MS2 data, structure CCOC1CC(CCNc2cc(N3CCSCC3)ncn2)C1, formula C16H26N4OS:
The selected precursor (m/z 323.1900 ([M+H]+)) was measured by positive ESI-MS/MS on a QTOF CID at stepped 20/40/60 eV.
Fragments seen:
135.067 5 C6H7N4+
153.030 8
181.055 10 C7H9N4S+
197.086 8 C8H13N4S+
209.087 69 C9H13N4S+
251.133 6 C12H19N4S+
277.149 11 C14H21N4S+
323.192 100 C16H27N4OS+
Collision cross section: 182.2
